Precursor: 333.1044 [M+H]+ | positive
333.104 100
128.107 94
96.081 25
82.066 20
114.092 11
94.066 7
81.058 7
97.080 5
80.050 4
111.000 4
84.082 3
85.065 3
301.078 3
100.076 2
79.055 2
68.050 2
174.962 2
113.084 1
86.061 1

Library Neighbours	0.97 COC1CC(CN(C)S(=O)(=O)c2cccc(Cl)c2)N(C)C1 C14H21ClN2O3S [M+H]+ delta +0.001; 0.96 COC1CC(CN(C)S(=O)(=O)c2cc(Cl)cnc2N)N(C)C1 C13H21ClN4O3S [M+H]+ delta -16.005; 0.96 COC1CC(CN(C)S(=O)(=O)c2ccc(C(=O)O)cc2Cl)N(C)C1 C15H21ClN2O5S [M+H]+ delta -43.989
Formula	C14H21ClN2O3S
Rdbe	5
Groups	methoxy; tertiary amine; sulfonamide; benzene ring; pyrrolidine; aryl chloride
Smiles	COC1CC(CN(C)S(=O)(=O)c2ccccc2Cl)N(C)C1
Instrument	Bruker timsTOF Pro 2
Collision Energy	20/40/60 eV combined
Ccs	167.1
